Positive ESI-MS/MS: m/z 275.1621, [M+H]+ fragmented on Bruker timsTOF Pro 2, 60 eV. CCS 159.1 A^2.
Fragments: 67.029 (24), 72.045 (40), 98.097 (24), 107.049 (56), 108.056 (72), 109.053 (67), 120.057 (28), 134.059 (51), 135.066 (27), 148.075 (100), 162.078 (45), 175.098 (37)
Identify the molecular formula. C13H18N6O. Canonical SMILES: Cc1cc(N2CCCC2C(=O)N(C)C)n2ncnc2n1.
